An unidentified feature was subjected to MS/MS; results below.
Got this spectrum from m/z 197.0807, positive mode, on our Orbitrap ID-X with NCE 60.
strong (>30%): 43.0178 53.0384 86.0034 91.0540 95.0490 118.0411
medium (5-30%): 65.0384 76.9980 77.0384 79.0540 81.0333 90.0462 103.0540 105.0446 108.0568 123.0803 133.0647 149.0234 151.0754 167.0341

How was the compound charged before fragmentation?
[M+H]+
Neutral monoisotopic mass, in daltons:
196.0736
Precursor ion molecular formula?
C10H13O4+
Deduce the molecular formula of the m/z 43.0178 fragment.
C2H3O+
Formula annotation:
C10H12O4
Compound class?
Carbonyl compounds
Name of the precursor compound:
Xanthoxylin
Give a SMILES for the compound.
COc1cc(O)c(C(C)=O)c(OC)c1
Taxonomic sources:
Croton nepetifolius, Sebastiania schottiana, among others
